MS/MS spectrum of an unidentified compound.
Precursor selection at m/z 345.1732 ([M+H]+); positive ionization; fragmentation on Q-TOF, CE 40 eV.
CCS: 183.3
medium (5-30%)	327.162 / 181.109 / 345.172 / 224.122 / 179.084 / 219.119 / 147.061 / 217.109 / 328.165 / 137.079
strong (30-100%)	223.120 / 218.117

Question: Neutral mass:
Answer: 344.1649
Question: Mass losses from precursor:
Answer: H2O (water) to 327.162
Question: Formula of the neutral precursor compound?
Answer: C18H21FN4O2
Question: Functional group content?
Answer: alcohol; aniline nitrogen; benzene ring; morpholine; pyrrolidine; pyrimidine; aryl fluoride
Question: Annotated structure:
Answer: OC1CC(c2cccc(F)c2)N(c2cc(N3CCOCC3)ncn2)C1
